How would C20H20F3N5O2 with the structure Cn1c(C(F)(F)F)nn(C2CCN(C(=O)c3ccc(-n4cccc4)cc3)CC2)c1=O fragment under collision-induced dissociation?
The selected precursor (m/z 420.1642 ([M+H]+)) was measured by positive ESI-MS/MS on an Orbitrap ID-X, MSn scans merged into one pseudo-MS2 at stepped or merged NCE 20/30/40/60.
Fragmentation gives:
63.023  19%;
65.038  19%;
75.023  2%;
88.031  3%;
89.038  27%;
113.038  3%;
114.046  6%;
115.054  100%;
116.049  10%;
134.060  2%;
140.049  5%;
141.057  31%;
142.065  67%;
170.060  91%;
420.164  4%
